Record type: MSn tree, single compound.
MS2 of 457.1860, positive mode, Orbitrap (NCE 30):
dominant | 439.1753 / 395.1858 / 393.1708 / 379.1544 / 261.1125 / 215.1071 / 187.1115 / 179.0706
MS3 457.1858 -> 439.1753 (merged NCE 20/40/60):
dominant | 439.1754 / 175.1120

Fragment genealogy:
C25H29O8+ -(H2O)-> C25H27O7+
ADDUCT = [M+H]+
FORMULA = C25H28O8
CLASS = 1,4-dioxepanes
SMILES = C=C1C2(C)CC3C4(C)OC(C5OC56C4=CC(=O)OC6(C)C)C3(C)C13C(=O)OC(C)C3(O)C2=O
